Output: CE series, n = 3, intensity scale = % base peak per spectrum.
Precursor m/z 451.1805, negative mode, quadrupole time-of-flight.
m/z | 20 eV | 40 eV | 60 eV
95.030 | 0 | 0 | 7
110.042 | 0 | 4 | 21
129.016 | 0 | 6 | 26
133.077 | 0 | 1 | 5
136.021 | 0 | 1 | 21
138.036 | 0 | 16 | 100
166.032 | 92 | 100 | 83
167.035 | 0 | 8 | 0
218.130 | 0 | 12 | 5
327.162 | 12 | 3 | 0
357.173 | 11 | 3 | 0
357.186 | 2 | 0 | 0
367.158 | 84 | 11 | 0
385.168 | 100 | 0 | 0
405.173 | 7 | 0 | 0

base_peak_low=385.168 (C20H22FN4O3-); base_peak_high=138.036 (C7H5FNO-)
Adduct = [M+HCOO]-
Fragments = 385.168 C20H22FN4O3-; 367.158 C20H20FN4O2-; 357.173 C19H22FN4O2-; 327.162 C18H20FN4O-; 166.032 C8H5FNO2-; 138.036 C7H5FNO-; 136.021 C7H3FNO-; 129.016 C6H3F2O-
Formula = C20H24F2N4O3
Smiles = CC(C)NC(=O)c1cnn2c1CC(CNC(=O)COc1ccc(F)cc1F)CC2
Name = 5-{[2-(2,4-difluorophenoxy)acetamido]methyl}-N-(propan-2-yl)-4H,5H,6H,7H-pyrazolo[1,5-a]pyridine-3-carboxamide
